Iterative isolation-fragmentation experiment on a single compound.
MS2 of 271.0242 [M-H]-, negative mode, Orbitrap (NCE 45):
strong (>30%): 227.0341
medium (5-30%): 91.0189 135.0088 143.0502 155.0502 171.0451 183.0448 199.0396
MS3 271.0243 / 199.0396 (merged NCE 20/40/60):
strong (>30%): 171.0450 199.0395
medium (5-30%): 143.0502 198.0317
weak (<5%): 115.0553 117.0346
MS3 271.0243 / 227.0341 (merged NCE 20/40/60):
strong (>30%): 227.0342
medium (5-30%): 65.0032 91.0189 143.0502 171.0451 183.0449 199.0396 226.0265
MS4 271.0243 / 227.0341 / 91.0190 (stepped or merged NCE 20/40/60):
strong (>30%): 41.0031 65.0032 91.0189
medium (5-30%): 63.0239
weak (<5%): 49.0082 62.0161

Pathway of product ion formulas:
C14H7O6-, minus C2O3 gives C12H7O3-
C14H7O6-, minus CO2 gives C13H7O4-
Provide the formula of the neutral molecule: C14H8O6
Connectivity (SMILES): O=C(O)c1cc(O)c2c(=O)c3cc(O)ccc3oc2c1
